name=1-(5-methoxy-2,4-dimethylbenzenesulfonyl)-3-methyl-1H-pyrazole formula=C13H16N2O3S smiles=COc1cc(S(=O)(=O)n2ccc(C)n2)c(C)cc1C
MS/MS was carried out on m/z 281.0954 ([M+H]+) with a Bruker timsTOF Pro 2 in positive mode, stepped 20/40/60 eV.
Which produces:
- large (30-100%): 135.081 [C9H11O+]
- medium (5-30%): 77.039 [C6H5+] 79.055 91.055 [C7H7+] 103.055 [C8H7+] 105.071 [C8H9+] 120.058 [C8H8O+] 199.043 [C9H11O3S+]
- small (0-5%): 163.087
CCS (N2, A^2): 160.3
